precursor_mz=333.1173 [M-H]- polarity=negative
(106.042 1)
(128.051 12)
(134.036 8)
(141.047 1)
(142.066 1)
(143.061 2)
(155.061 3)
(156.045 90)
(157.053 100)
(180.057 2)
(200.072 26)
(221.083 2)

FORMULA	C16H16F2N4O2
SMILES	C(C)(=O)N1CCc2cc(C(=O)Nc3c(C(F)F)n[nH]c3C)ccc21
INSTRUMENT	Bruker timsTOF Pro 2
COLLISION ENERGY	60 eV
CCS	181.5
